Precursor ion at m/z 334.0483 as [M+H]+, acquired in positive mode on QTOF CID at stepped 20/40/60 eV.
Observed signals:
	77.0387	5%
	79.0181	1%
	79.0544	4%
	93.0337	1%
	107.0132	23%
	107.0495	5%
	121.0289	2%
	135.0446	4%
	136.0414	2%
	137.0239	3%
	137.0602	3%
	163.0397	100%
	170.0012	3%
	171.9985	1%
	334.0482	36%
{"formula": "C16H12ClNO5", "smiles": "O=C(Nc1cc2c(cc1Cl)OCO2)c1cccc2c1OCCO2", "name": "N-(6-chloro-1,3-dioxaindan-5-yl)-2,3-dihydro-1,4-benzodioxine-5-carboxamide"}
